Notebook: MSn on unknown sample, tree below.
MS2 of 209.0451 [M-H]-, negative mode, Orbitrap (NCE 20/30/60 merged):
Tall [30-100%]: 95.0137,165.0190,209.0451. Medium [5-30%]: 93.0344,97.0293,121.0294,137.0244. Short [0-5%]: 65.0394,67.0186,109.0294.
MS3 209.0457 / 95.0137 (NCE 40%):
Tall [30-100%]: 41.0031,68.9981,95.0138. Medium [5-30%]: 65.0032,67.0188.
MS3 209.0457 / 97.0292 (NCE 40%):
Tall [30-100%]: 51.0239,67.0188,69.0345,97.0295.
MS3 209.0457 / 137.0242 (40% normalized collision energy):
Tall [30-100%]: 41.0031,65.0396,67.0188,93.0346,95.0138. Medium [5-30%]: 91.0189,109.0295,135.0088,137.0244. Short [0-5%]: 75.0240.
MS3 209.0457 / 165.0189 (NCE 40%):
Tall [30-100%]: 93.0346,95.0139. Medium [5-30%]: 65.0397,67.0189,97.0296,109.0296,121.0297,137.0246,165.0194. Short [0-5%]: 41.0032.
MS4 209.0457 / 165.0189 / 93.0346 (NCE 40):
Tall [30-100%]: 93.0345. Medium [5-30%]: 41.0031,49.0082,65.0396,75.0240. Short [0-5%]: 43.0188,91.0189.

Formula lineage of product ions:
C10H9O5-, minus C3H4O2 gives C7H5O3-
C10H9O5-, minus C2H4O gives C8H5O4-, minus C2O3 gives C6H5O-
1. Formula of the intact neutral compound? C10H10O5
2. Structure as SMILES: c12c(O)cc(O)cc1C(O)C(C)OC2=O
